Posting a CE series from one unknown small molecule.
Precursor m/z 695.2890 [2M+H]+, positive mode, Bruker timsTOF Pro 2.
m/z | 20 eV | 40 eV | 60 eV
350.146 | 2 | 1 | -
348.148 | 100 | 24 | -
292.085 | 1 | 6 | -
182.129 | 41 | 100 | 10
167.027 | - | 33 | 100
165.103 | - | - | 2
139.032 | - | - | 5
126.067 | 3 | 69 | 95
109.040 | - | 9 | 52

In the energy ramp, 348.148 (C18H23ClN3O2+) starts as the base peak and 167.027 (C9H8ClO+) ends as it.
fragments: 348.148 C18H23ClN3O2+, 182.129 C9H16N3O+, 167.027 C9H8ClO+, 126.067 C5H8N3O+, 109.040 C5H5N2O+
formula: C18H22ClN3O2
smiles: Cc1cc(C(=O)NC2CCOc3c(Cl)cccc32)nn1C(C)(C)C
